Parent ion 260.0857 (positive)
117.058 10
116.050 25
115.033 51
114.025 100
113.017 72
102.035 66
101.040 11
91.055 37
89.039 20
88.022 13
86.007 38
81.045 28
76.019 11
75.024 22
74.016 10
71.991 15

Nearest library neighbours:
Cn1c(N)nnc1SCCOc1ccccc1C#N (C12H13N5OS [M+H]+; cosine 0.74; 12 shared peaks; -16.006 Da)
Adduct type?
[M+H]+
Formula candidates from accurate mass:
C9H16ClF2NO3 (-1.0 ppm), C13H13N3OS (+1.9 ppm), C12H18ClNOS (-5.2 ppm), C5H9F4N7O (-7.9 ppm); 25 CHNOPSFCl formulas within 10 ppm
Which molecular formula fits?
C13H13N3OS
Can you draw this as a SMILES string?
Cn1ccnc1SCCOc1ccc(C#N)cc1
MS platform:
Bruker timsTOF Pro 2
CE:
60 eV
CCS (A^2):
161.7
